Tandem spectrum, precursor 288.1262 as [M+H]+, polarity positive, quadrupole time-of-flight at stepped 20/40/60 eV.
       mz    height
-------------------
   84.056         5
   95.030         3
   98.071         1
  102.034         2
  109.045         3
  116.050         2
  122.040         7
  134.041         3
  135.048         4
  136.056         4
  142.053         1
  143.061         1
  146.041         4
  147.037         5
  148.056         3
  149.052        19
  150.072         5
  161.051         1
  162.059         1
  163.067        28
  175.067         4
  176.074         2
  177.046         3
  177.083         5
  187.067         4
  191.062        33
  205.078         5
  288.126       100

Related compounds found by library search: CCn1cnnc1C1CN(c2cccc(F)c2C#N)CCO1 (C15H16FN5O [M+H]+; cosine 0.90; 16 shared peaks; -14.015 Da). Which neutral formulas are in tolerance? C14H14FN5O (+2.4 ppm), C12H19FN3O2P (-3.4 ppm), C14H17N5S (-5.4 ppm); 28 CHNOPSFCl formulas within 10 ppm. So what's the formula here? C14H14FN5O. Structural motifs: aniline nitrogen; nitrile; benzene ring; morpholine; aryl fluoride. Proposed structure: Cn1cnnc1C1CN(c2cccc(F)c2C#N)CCO1.
